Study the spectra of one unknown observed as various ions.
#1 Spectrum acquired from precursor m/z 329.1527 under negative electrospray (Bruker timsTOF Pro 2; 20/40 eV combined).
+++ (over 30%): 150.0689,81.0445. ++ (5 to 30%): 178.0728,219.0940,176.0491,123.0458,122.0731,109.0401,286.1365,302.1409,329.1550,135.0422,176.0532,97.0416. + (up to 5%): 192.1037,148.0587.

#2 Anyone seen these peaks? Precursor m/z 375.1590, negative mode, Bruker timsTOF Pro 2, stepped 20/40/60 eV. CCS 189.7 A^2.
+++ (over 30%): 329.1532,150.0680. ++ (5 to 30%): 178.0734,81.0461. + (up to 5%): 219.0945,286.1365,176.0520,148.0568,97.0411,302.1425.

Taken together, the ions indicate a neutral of 330.1600 from 329.1527 as [M-H]-, 330.1608 from 375.1590 as [M+HCOO]-.
Formula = C16H19FN6O
Fragments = from the [M+HCOO]- precursor, 329.1532 C16H18FN6O-, 219.0945 C12H12FN2O-, 178.0734 C7H8N5O-, 81.0461 C4H5N2-
Smiles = CC(NC(=O)NC1CC1c1ccc(F)cc1)c1nnnn1C1CC1
